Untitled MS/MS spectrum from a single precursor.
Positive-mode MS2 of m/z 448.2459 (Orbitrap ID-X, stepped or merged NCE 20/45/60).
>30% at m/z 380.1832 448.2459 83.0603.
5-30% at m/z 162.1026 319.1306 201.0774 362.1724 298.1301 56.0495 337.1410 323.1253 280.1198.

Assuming [M+H]+, what neutral mass results? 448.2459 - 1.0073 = 447.2386 Da.
Formula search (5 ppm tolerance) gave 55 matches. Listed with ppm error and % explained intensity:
C24H29N7O2 +0.8 ppm, 100%
C20H34FN3O7 +1.2 ppm, 100%
C21H33ClF3N5 +2.2 ppm, 96%
Tie-break: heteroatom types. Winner C24H29N7O2 (+0.8 ppm, RDBE 14); runner-up C20H34FN3O7 needs more element kinds.
Given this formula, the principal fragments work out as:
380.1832 C19H22N7O2+, loss of C5H8
362.1724 C19H20N7O+, loss of C5H10O
337.1410 C17H17N6O2+, loss of C7H13N
323.1253 C16H15N6O2+, loss of C8H15N
319.1306 C17H15N6O+, loss of C7H15NO
201.0774 C10H9N4O+, loss of C14H21N3O
162.1026 C9H12N3+, loss of C15H18N4O2
83.0603 C4H7N2+, loss of C20H23N5O2
56.0495 C3H6N+, loss of C21H24N6O2
What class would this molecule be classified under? Diazinanes / Piperazines
Solution: Palbociclib (C24H29N7O2), SMILES CC(=O)c1c(C)c2cnc(Nc3ccc(N4CCNCC4)cn3)nc2n(C2CCCC2)c1=O.
